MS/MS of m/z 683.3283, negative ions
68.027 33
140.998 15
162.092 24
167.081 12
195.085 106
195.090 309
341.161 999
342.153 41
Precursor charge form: [2M-H]-
Neutral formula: C18H22N4O3
Please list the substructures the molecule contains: carboxylic acid; amide; benzene ring
Which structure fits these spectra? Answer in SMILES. CCc1cccc(CC(=O)NC2CC(C(=O)O)CC2n2ccnn2)c1
Instrument: Bruker timsTOF Pro 2
Collision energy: stepped 20/40/60 eV
CCS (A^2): 256.6
